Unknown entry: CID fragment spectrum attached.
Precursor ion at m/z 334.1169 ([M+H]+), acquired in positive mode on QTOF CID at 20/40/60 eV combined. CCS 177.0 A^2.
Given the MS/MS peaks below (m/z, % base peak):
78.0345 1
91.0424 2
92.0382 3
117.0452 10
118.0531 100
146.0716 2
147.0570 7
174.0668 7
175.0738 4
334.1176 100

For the [M+H]+ case the neutral comes to 334.1169 - 1.0073 = 333.1096 Da.
Formula: C17H14F3N3O, +2.2 ppm, RDBE 11 (one of 65 candidates at 10 ppm).
Given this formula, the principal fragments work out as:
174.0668 C9H8N3O+, loss of C8H7F3
147.0570 C8H7N2O+, loss of C9H8F3N
117.0452 C7H5N2+, loss of C10H10F3NO
For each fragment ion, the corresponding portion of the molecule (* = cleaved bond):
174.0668 *N(C)C(=O)c1ccc2nccn2c1
147.0570 *C(=O)c1ccc2nccn2c1
117.0452 *c1ccc2nccn2c1
Here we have N-methyl-N-(2,2,2-trifluoro-1-phenylethyl)imidazo[1,2-a]pyridine-6-carboxamide, C17H14F3N3O, whose SMILES is c1c(C(=O)N(C)C(c2ccccc2)C(F)(F)F)ccc2nccn12.
